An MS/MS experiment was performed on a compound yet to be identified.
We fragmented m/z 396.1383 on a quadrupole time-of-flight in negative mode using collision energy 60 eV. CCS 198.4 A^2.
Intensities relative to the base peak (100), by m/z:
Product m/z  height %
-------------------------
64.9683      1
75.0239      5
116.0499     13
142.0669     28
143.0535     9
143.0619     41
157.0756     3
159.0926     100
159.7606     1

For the [M-H]- case the neutral comes to 396.1383 + 1.0073 = 397.1456 Da.
The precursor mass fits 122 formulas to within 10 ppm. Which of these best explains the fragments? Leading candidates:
C19H25F2N3S2 -0.6 ppm, 99%
C21H23N3O3S -1.1 ppm, 99%
C14H17F6N7 +1.5 ppm, 99%
Fragment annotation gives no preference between C21H23N3O3S and C14H17F6N7; C21H23N3O3S is the formula (-1.1 ppm, RDBE 12).
Main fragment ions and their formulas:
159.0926 C10H11N2-, loss of C11H11NO3S
143.0619 C9H7N2-, loss of C12H15NO3S
142.0669 C10H8N-, loss of C11H14N2O3S
116.0499 C8H6N-, loss of C13H16N2O3S
75.0239 C6H3-, loss of C15H19N3O3S
This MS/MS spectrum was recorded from CC(NS(=O)(=O)CCc1ccc2c(c1)CCO2)c1cccc(-n2cccn2)c1, which has the formula C21H23N3O3S.
